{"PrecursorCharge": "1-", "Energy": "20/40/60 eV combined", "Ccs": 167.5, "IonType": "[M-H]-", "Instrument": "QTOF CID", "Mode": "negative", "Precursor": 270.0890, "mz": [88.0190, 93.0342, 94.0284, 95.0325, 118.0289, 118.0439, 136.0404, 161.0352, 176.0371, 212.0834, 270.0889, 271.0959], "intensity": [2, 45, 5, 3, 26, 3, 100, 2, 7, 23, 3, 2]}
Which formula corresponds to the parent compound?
C14H13N3O3
Report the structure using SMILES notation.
C(Oc1ccc(C(N)=O)cc1)C(=O)Nc1ccccn1
